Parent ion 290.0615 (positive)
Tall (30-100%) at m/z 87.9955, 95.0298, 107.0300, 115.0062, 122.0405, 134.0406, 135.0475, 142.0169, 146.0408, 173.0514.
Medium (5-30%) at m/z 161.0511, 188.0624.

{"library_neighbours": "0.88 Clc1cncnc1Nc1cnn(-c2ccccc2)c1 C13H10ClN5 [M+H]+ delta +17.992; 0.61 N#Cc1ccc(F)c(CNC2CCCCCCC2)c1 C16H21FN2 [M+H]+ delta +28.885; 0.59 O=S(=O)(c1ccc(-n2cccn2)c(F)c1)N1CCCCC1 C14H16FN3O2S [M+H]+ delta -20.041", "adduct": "[M+H]+", "formula": "C13H9ClFN5", "precursor_ion": "C13H10ClFN5+", "fragments": "146.0408 C9H5FN+; 115.0062 C4H4ClN2+; 95.0298 C6H4F+", "groups": "benzene ring, pyrazole, pyrimidine, aryl fluoride, aryl chloride", "smiles": "Fc1ccccc1-n1cc(Nc2ncncc2Cl)cn1", "instrument": "Bruker timsTOF Pro 2", "collision_energy": "60 eV"}
